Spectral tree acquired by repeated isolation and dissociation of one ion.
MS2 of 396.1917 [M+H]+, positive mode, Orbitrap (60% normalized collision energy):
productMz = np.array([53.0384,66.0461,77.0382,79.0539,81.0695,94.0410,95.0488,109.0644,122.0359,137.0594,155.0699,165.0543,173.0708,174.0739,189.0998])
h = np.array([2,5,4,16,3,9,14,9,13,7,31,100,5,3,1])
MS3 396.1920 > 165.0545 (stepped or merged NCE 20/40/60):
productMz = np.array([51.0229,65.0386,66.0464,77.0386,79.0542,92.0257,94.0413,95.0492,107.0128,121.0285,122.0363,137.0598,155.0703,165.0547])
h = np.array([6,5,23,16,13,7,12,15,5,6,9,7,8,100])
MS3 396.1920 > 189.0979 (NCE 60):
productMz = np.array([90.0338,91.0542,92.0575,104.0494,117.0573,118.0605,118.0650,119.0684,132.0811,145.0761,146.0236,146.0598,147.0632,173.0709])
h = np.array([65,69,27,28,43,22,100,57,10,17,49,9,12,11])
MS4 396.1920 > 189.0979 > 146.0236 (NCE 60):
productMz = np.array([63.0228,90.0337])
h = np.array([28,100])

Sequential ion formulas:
C22H26N3O4+ -(C13H17N3O)-> C9H9O3+
- Write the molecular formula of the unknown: C22H25N3O4
- Class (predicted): Piperazines
- Compound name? vesnarinone
- Tentative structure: COc1ccc(C(=O)N2CCN(c3ccc4c(c3)CCC(=O)N4)CC2)cc1OC
